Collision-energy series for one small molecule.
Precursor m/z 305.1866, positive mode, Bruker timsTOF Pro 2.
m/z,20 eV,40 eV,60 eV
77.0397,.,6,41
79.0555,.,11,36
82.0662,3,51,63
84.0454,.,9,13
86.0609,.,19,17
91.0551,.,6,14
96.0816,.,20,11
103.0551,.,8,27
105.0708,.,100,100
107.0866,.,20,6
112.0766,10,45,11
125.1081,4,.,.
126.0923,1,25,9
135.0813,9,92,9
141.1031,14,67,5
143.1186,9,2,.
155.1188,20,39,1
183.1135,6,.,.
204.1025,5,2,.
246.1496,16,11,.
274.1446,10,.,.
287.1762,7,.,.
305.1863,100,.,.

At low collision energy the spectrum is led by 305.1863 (C17H25N2O3+); at high energy, 105.0708 (C8H9+) takes over.
{"adduct": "[M+H]+", "formula": "C17H24N2O3", "smiles": "CNC(=O)C1CCN(C(=O)COc2cccc(C)c2C)CC1", "name": "1-[2-(2,3-dimethylphenoxy)acetyl]-N-methylpiperidine-4-carboxamide"}
